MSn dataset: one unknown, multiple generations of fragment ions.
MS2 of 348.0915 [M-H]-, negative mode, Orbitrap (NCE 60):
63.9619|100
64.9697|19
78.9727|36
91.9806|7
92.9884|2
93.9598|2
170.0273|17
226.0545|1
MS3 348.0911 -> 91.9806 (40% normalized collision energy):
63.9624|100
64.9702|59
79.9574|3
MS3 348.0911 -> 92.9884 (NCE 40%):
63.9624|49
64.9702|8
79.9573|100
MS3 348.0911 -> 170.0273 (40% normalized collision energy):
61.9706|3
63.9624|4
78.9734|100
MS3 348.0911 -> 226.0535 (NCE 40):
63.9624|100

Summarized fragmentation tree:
C17H18NO5S- -(C16H16O3)-> CH2NO2S-
C17H18NO5S- -(C16H15O3)-> CH3NO2S-
C17H18NO5S- -(C10H10O3)-> C7H8NO2S-
C17H18NO5S- -(C7H6O2)-> C10H12NO3S-
Candidate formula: C17H19NO5S
Any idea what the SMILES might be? CC(O)(CNS(=O)(=O)Cc1ccccc1)c1ccc2c(c1)OCO2
